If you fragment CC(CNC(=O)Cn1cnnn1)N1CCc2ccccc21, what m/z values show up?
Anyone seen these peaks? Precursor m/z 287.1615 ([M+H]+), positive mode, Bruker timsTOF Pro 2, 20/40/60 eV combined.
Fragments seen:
| m/e | Intensity [%] |
| ----- | ----- |
| 83.0609 | 100 |
| 160.1132 | 97 |
| 140.0830 | 83 |
| 146.0970 | 42 |
| 120.0815 | 34 |
| 112.0880 | 33 |
| 118.0664 | 22 |
| 130.0663 | 17 |
